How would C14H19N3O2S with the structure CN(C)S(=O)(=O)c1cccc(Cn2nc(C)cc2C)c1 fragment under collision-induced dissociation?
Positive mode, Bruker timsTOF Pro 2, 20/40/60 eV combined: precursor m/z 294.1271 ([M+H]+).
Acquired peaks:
Major (> 30 %):
91.055 [C7H7+] 294.128 [C14H20N3O2S+]
Moderate (5–30 %):
65.039 155.017 [C7H7O2S+] 198.059 [C9H12NO2S+]
Minor (≤ 5 %):
150.092
Collision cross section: 169.4
